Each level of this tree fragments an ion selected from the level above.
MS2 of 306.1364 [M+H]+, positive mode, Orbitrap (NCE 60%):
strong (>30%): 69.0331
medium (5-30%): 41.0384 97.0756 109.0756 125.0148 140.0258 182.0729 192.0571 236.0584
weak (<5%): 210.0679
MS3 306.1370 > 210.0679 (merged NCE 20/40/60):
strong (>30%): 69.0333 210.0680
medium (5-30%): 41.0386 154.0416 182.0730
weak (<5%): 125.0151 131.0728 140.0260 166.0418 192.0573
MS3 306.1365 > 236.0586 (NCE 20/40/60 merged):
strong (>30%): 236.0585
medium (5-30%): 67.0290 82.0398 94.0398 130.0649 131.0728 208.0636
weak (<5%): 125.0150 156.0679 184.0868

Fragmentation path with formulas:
C16H21ClN3O+ -(C5H8N2)-> C11H13ClNO+
- What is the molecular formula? C16H20ClN3O
- Proposed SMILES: Cc1cc(C)n(CC(C)C(=O)Nc2cc(Cl)ccc2C)n1
